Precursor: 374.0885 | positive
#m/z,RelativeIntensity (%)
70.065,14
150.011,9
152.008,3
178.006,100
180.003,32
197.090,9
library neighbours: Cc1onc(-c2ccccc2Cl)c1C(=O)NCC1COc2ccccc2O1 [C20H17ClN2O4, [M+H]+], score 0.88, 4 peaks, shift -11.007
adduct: [M+H]+
neutral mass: 373.0805
candidate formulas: C10H21FN5O3PS2 (+1.3 ppm), C16H15ClF3N3O2 (+2.0 ppm), C14H20ClN5OS2 (+3.9 ppm), C17H16N3O5P (-4.1 ppm); 137 CHNOPSFCl formulas within 10 ppm
formula: C16H15ClF3N3O2
precursor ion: C16H16ClF3N3O2+
fragments: 178.006 C9H5ClNO+; 70.065 C4H8N+
smiles: O=C(NCC(F)(F)F)C1CCCN1C(=O)c1[nH]c2ccccc2c1Cl
instrument: Bruker timsTOF Pro 2
collision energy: 40 eV
ccs: 179.5
